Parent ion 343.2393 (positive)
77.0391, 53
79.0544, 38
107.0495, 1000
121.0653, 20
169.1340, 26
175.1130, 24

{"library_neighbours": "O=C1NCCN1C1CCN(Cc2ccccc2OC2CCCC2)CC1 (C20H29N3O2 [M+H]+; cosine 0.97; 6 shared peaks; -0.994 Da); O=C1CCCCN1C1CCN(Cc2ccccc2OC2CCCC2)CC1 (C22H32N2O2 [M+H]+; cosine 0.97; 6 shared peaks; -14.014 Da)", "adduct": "[M+H]+", "candidate_formulas": "C18H31FN2O3 (+0.4 ppm), C16H33F3N2S (+1.1 ppm), C15H32F2N2O4 (-2.9 ppm), C13H32ClFN6O (+2.9 ppm), C21H30N2O2 (+3.8 ppm); 20 CHNOPSFCl formulas within 10 ppm", "formula": "C21H30N2O2", "smiles": "O=C1CCCN1C1CCN(Cc2ccccc2OC2CCCC2)CC1", "instrument": "Bruker timsTOF Pro 2", "collision_energy": "40 eV", "ccs": "183.5"}
